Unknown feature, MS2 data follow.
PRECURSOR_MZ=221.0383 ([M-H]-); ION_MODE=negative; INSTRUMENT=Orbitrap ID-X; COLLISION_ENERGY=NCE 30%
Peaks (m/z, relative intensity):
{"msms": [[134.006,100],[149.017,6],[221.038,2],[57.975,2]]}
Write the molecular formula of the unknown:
C10H10N2O2S
Which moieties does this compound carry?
carboxylic acid, thiazole
What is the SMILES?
Cc1nc(-c2cc(C(=O)O)n(C)c2)cs1
